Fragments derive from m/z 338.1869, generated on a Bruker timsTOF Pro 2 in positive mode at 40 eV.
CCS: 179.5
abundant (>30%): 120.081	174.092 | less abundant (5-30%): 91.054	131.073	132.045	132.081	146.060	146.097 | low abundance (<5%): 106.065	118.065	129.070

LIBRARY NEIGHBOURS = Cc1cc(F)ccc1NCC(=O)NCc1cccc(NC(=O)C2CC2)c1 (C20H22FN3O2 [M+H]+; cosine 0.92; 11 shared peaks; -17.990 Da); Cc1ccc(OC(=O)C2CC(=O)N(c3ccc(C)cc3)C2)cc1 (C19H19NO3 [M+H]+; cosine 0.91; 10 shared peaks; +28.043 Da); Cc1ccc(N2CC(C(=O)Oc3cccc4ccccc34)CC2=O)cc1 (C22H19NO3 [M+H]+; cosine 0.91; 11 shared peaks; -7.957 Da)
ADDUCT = [M+H]+
NEUTRAL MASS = 337.1790
FORMULA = C20H23N3O2
FRAGMENTS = 174.092 C11H12NO+; 146.060 C9H8NO+; 120.081 C8H10N+
GROUPS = amide, aniline nitrogen, benzene ring
NAME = N-[3-({2-[(2-methylphenyl)amino]acetamido}methyl)phenyl]cyclopropanecarboxamide
SMILES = C1CC1C(=O)Nc1cccc(CNC(=O)CNc2ccccc2C)c1
